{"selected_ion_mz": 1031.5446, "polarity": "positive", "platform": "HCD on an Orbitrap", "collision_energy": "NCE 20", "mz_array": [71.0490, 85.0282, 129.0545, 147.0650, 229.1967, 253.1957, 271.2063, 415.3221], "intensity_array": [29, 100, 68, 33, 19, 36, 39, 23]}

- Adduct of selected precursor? [M+H]+
- Suggest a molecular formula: C51H82O21
- Any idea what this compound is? Pseudoprotodioscin
- What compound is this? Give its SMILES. CC1=C(CCC(C)COC2OC(CO)C(O)C(O)C2O)OC2CC3C4CC=C5CC(OC6OC(CO)C(OC7OC(C)C(O)C(O)C7O)C(O)C6OC6OC(C)C(O)C(O)C6O)CCC5(C)C4CCC3(C)C12
